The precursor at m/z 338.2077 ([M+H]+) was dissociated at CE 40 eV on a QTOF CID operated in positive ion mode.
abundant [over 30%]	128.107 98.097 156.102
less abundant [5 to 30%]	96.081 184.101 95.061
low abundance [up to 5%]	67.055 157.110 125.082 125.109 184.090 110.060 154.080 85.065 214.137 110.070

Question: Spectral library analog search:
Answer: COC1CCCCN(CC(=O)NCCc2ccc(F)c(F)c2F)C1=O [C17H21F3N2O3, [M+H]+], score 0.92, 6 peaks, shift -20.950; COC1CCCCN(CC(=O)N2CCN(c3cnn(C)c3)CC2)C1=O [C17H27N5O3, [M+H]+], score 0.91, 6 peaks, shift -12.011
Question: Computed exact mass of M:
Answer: 337.2002
Question: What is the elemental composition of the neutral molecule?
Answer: C17H27N3O4
Question: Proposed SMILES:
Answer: COC1CCCCN(CC(=O)N2CCC3(CC2)CNC(=O)C3)C1=O
